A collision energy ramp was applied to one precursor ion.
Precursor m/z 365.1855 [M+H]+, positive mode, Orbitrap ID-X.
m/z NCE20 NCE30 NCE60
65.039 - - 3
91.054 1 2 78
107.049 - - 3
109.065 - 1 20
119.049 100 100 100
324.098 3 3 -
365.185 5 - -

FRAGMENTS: 119.049 C8H7O+, 109.065 C7H9O+, 91.054 C7H7+
FORMULA: C22H24N2O3
SMILES: Cc1ccccc1C(=O)NC1CCN(C(=O)C2COc3ccccc32)CC1
